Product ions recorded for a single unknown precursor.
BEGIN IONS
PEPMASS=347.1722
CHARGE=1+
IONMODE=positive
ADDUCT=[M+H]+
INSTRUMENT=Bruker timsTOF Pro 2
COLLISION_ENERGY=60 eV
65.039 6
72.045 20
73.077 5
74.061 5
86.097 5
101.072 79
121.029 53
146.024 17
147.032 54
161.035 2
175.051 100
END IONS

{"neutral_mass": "346.1641", "fragments": "175.051 C9H7N2O2+, 121.029 C7H5O2+, 101.072 C4H9N2O+", "formula": "C17H22N4O4", "smiles": "CN(CC(=O)NC(C)(C)C)Cc1nc(-c2ccc3c(c2)OCO3)no1"}
